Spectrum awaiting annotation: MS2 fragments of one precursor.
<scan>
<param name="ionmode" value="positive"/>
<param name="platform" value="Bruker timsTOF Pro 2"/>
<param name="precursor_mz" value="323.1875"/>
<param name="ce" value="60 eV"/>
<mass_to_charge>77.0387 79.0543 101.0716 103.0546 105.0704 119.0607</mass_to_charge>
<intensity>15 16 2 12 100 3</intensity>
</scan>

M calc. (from [M+H]+): 323.1875 - 1.0073 = 322.1802 Da
24 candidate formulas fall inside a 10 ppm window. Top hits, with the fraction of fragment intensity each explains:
C16H23FN4O2 -0.9 ppm, 100%
C17H27N2O2P -2.5 ppm, 100%
C19H22N4O +2.7 ppm, 100%
C12H19FN10 +7.5 ppm, 100%
Although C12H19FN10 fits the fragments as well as C19H22N4O does, the formula is C19H22N4O (+2.7 ppm, RDBE 11).
Interpreting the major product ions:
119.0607 C7H7N2+, loss of C12H16N2O
105.0704 C8H9+, loss of C11H14N4O
103.0546 C8H7+, loss of C11H16N4O
79.0543 C6H7+, loss of C13H16N4O
77.0387 C6H5+, loss of C13H18N4O; phenyl
The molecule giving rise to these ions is Cc1ccccc1CNC(=O)NCCCn1cnc2ccccc21 (C19H22N4O).
